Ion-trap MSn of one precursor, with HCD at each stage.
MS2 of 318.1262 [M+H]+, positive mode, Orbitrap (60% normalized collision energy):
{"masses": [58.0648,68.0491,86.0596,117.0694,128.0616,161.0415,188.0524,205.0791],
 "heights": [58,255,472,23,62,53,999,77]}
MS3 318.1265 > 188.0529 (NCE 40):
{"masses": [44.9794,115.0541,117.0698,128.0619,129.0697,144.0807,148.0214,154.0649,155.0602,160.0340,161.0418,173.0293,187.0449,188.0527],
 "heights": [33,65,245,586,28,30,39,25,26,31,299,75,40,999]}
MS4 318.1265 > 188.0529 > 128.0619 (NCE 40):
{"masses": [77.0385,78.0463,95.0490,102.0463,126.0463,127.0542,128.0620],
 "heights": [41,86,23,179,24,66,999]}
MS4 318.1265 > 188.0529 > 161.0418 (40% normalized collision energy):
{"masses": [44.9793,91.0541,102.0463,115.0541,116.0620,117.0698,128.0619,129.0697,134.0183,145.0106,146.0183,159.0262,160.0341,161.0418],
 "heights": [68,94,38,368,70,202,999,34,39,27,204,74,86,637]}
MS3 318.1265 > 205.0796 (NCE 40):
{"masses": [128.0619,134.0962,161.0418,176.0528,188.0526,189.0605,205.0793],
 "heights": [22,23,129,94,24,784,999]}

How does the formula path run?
C16H20N3O2S+ -(C5H10N2O2)-> C11H10NS+ -(CHN)-> C10H9S+
C16H20N3O2S+ -(C5H7NO2)-> C11H13N2S+
{"formula": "C16H19N3O2S", "smiles": "Cc1ncsc1-c1ccc(CNC(=O)C2CC(O)CN2)cc1"}
